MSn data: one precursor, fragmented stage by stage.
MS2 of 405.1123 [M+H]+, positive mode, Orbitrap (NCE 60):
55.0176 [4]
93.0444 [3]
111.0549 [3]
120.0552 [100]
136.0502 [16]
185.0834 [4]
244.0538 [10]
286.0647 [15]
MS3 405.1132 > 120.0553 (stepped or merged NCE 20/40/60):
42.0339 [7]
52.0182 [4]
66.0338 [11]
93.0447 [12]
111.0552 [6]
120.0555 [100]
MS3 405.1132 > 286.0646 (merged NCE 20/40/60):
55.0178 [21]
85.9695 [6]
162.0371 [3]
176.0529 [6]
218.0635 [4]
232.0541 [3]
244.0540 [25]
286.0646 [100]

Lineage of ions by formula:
C20H17N6O2S+ -(C14H11N3O2S)-> C6H6N3+
C20H17N6O2S+ -(C6H5N3)-> C14H12N3O2S+
Question: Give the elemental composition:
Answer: C20H16N6O2S
Question: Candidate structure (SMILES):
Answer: Cc1sc(NC(=O)c2nccn3ccnc23)nc1-c1ccc2c(c1)CCC(=O)N2
